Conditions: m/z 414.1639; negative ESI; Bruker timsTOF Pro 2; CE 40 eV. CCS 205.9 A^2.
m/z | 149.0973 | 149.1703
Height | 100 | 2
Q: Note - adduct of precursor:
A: [M+HCOO]-
Q: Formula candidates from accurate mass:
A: C18H22F3N3O2 (-1.9 ppm), C9H24F4N7O2P (-2.2 ppm), C14H28ClN3O6 (-2.6 ppm), C10H24ClF4N7O (-2.7 ppm), C17H28N3O2PS (+4.6 ppm); 64 CHNOPSFCl formulas within 10 ppm
Q: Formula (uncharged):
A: C18H22F3N3O2
Q: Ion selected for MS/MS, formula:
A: C19H23F3N3O4-
Q: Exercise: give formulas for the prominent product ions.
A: 149.0973 C10H13O-
Q: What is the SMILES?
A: CC(C)(C)c1ccc(OCCNC(=O)Cn2ccc(C(F)(F)F)n2)cc1
